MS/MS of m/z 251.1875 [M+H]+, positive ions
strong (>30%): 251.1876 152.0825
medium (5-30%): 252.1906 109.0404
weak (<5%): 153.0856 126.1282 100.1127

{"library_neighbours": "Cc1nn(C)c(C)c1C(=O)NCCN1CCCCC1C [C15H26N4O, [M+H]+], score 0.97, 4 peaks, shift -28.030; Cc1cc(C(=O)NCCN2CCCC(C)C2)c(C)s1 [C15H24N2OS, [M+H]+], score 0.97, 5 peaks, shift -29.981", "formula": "C13H22N4O", "smiles": "C(=O)(NCCN1CCCC(C)C1)c1cnn(C)c1", "instrument": "Bruker timsTOF Pro 2", "collision_energy": "20 eV", "ccs": "159.7"}
